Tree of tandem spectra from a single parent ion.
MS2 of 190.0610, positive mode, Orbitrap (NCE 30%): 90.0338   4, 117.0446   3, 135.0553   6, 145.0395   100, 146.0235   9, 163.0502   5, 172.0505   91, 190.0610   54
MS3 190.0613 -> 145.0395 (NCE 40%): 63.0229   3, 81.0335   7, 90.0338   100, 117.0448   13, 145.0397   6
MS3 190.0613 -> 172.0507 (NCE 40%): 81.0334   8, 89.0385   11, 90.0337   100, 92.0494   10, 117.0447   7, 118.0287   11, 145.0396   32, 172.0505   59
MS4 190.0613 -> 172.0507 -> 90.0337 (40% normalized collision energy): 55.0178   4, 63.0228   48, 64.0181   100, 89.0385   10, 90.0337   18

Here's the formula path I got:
C9H8N3O2+ -(CH3NO)-> C8H5N2O+
C9H8N3O2+ -(H2O)-> C9H6N3O+
What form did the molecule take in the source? [M+H]+. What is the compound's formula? C9H7N3O2. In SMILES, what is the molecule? O=C(O)c1ccccc1-n1cncn1. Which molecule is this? 2-(1H-1,2,4-triazol-1-yl)benzoic acid.
